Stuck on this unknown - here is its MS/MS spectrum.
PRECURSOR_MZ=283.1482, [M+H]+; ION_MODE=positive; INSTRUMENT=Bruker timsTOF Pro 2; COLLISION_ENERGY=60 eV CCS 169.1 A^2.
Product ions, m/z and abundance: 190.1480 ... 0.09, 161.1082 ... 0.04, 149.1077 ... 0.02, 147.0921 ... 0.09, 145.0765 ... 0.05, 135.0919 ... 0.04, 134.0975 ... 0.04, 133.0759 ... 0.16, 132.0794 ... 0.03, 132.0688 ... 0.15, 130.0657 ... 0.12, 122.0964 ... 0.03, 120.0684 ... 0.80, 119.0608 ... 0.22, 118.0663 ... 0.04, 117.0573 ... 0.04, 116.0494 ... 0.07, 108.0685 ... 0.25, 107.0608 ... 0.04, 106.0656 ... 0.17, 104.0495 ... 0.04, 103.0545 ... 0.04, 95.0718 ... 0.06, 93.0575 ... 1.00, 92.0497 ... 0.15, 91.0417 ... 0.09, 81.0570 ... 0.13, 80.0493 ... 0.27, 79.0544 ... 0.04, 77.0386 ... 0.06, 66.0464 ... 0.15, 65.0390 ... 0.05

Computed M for [M+H]+: 283.1482 - 1.0073 = 282.1409
formula_candidates=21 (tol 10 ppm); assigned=C14H22N2O2S; error=+2.6 ppm; rdbe=5
Formulas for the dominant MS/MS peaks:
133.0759 C8H9N2+, loss of C6H14O2S
120.0684 C7H8N2+, loss of C7H15O2S
119.0608 C7H7N2+, loss of C7H16O2S
108.0685 C6H8N2+, loss of C8H15O2S
106.0656 C7H8N+, loss of C7H15NO2S
93.0575 C6H7N+, loss of C8H16NO2S
92.0497 C6H6N+, loss of C8H17NO2S
Spectrum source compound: CCS(=O)(=O)Nc1cccc(N2CCCCCC2)c1, C14H22N2O2S.
